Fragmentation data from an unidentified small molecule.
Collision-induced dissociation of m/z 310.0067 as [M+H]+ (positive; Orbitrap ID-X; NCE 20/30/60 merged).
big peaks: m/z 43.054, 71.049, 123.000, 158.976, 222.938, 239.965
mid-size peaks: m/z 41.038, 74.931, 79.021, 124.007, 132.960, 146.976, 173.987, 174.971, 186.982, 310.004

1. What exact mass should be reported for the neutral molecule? 308.9993
2. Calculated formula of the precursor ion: C11H14Cl2NO3S+
3. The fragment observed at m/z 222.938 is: C7H5Cl2O2S+
4. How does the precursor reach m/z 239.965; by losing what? C4H6O
5. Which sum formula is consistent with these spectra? C11H13Cl2NO3S
6. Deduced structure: Cc1ccc(Cl)c(S(=O)(=O)NC(=O)C(C)C)c1Cl
